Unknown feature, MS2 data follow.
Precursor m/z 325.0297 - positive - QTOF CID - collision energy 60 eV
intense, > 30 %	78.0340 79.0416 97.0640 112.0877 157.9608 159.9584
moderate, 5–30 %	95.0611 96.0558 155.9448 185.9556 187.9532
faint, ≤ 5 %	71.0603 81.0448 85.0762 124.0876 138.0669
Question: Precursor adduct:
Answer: [M+H]+
Question: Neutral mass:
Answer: 324.0222
Question: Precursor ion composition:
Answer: C12H14BrN4O2+
Question: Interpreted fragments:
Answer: 157.9608 C5H5BrN+, 155.9448 C5H3BrN+, 112.0877 C5H10N3+, 79.0416 C5H5N+, 78.0340 C5H4N+
Question: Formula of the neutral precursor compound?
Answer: C12H13BrN4O2
Question: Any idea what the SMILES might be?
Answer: n1c(C)cc(NC(=O)Cn2cc(Br)ccc2=O)n1C
